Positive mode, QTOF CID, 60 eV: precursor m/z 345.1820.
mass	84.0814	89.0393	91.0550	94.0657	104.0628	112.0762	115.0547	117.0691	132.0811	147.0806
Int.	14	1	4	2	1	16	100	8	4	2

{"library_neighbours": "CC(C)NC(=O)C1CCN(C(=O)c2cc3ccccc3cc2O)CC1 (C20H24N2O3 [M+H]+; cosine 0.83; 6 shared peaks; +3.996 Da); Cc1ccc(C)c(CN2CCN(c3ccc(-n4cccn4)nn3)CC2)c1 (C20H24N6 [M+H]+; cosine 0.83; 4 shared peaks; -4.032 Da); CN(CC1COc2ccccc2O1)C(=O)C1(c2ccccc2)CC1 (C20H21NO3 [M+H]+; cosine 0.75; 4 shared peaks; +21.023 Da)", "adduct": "[M+H]+", "formula": "C19H24N2O4", "precursor_ion": "C19H25N2O4+", "fragments": "132.0811 C9H10N+; 117.0691 C9H9+; 115.0547 C9H7+; 112.0762 C6H10NO+; 84.0814 C5H10N+", "rdbe": "9", "smiles": "COC(=O)C1(NC(=O)C2CCN(C(C)=O)CC2)CCc2ccccc21", "name": "methyl 1-(1-acetylpiperidine-4-amido)-2,3-dihydro-1H-indene-1-carboxylate"}
